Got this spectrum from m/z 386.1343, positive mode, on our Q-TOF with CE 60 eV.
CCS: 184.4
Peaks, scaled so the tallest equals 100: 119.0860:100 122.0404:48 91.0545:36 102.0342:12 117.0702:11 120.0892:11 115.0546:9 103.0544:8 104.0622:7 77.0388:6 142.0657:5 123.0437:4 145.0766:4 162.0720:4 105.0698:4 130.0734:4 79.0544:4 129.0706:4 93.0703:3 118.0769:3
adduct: [M+H]+
formula: C20H20FN3O2S
name: 4-cyclopropyl-3-[(2,5-dimethylphenyl)methanesulfonyl]-5-(2-fluorophenyl)-4H-1,2,4-triazole
smiles: c1cc(C)c(CS(=O)(=O)c2nnc(-c3ccccc3F)n2C2CC2)cc1C
